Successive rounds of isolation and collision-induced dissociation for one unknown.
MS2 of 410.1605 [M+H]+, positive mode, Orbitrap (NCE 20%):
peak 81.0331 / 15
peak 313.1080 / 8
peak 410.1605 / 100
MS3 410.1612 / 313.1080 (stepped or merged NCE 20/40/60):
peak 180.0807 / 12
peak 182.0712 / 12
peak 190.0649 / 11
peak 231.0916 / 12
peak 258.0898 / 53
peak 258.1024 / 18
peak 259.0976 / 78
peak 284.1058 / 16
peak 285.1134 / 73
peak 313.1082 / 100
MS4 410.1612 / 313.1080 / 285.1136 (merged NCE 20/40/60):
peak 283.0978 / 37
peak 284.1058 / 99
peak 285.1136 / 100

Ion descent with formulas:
C24H20N5O2+, minus C5H7NO gives C19H13N4O+, minus CO gives C18H13N4+
Neutral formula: C24H19N5O2
Structure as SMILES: c1ccccc1-c1nc2cnccn2c1Nc1cccc(C(=O)NCc2ccco2)c1
Identify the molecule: N-[(FURAN-2-YL)METHYL]-3-({2-PHENYLIMIDAZO[1,2-A]PYRAZIN-3-YL}AMINO)BENZAMIDE
